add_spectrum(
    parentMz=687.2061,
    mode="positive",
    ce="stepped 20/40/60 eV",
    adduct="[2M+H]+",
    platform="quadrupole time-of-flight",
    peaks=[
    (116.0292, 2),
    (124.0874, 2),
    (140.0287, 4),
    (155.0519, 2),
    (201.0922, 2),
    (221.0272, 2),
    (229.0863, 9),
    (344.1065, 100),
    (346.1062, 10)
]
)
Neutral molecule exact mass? 343.0991. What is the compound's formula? C17H17N3O3S. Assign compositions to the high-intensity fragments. 344.1065 C17H18N3O3S+, 140.0287 C5H6N3S+. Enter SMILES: C=CCn1c(C)nnc1SCc1cc(=O)oc2c(C)c(O)ccc12.
